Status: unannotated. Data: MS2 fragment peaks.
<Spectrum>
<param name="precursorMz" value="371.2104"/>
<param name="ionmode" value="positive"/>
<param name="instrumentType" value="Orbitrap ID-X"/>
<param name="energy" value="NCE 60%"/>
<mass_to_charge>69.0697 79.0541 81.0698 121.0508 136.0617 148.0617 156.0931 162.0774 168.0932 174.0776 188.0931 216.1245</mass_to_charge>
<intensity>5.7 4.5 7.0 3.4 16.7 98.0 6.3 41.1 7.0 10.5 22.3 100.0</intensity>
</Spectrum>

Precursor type [M+H]+; M(neutral) = 371.2104 - 1.0073 = 370.2031 Da.
Against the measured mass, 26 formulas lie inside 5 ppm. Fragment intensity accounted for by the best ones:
C18H23FN8 +0.4 ppm, 100%
C15H24F2N8O -2.7 ppm, 100%
C17H28ClFN6 -4.5 ppm, 59%
Result: C18H23FN8 (+0.4 ppm, RDBE 11). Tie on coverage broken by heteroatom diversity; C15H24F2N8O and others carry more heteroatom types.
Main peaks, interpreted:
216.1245 C11H14N5+, loss of C7H10FN3
188.0931 C9H10N5+, loss of C9H14FN3
174.0776 C8H8N5+, loss of C10H16FN3
162.0774 C7H8N5+, loss of C11H16FN3
148.0617 C6H6N5+, loss of C12H18FN3
136.0617 C5H6N5+, loss of C13H18FN3; protonated adenine
81.0698 C6H9+, loss of C12H15FN8
Substructure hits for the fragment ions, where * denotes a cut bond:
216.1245 *CC1CCN(c2ncnc3nc[nH]c23)CC1
188.0931 *CCN(CC*)c1ncnc2nc[nH]c12
136.0617 *N(*)c1ncnc2nc[nH]c12
Conclusion: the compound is CCc1ncnc(N(C)CC2CCN(c3ncnc4nc[nH]c34)CC2)c1F, formula C18H23FN8.
